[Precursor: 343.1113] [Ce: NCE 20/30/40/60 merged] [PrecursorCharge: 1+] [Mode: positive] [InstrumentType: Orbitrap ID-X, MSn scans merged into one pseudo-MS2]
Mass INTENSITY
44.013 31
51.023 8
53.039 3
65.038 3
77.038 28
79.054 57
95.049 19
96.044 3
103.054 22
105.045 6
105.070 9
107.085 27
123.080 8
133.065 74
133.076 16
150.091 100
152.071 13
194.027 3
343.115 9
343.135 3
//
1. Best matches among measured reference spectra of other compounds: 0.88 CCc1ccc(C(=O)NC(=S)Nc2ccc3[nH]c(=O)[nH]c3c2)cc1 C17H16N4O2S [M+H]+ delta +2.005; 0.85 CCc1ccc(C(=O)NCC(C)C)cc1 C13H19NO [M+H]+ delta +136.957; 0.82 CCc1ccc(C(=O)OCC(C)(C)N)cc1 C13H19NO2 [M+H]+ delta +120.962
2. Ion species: [M+H]+
3. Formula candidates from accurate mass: C12H17F3N2O6 (+0.4 ppm), C18H18N2O3S (+0.6 ppm), C13H21F2O6P (-1.0 ppm), C13H25Cl2N2O2P (+2.8 ppm); 45 CHNOPSFCl formulas within 5 ppm
4. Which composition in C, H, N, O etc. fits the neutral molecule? C18H18N2O3S
5. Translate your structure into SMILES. c1cc(C(=O)NC(=S)Nc2ccc3c(c2)OCCO3)ccc1CC
